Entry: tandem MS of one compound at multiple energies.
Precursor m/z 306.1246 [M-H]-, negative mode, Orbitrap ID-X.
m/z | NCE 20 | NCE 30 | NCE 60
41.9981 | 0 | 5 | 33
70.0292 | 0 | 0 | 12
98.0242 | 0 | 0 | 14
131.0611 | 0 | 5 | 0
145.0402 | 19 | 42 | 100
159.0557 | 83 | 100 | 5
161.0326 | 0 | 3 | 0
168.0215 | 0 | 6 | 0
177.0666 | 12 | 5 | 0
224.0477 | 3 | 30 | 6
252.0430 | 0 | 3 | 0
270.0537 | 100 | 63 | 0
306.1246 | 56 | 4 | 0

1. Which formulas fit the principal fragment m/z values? 159.0557 C9H7N2O-, 145.0402 C8H5N2O-, 41.9981 CNO-
2. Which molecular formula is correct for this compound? C18H17N3O2
3. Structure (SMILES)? Cc1ccc(C)c(NC(=O)Cn2cnc3ccccc3c2=O)c1
